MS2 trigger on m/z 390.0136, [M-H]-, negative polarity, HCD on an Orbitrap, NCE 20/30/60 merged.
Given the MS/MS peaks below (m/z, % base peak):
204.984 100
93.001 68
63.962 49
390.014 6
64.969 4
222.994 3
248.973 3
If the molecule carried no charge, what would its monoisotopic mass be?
391.0205
Which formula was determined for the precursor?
C14H11ClF2N3O4S-
Formula:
C14H12ClF2N3O4S
From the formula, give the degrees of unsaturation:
9
Structural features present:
amide, benzene ring, pyrimidine, aryl chloride
Q: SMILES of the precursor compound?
CCS(=O)(=O)c1ncc(Cl)c(C(=O)Nc2ccc(OC(F)F)cc2)n1
